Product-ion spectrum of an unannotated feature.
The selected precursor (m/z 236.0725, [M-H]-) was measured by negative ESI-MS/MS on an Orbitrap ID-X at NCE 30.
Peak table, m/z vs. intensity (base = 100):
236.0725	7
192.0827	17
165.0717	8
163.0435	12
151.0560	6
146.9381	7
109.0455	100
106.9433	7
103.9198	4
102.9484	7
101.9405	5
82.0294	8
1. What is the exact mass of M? 237.0801
2. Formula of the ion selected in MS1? C12H11FNO3-
3. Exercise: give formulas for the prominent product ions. 192.0827 C11H11FNO-, 163.0435 C9H6FNO-, 109.0455 C7H6F-, 82.0294 C4H4NO-
4. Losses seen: CO2 (carbon dioxide) to 192.0827
5. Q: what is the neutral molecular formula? C12H12FNO3
6. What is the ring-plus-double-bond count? 7
7. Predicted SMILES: Cc1cc(F)cc(C(=O)NC2(C(=O)O)CC2)c1
